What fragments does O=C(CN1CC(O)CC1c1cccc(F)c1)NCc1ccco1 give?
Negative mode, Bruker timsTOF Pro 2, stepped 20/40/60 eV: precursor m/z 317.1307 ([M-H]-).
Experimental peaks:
strong (>30%): 96.045 [C5H6NO-] 138.056 [C7H8NO2-] 165.067 [C8H9N2O2-] 317.131 [C17H18FN2O3-]
medium (5-30%): 79.019 [C5H3O-] 160.057 [C10H7FN-] 178.068 [C10H9FNO-]
weak (<5%): 78.034 [C5H4N-] 85.040 [C3H5N2O-] 94.029 [C5H4NO-] 299.121 [C17H16FN2O2-]
CCS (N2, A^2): 176.5
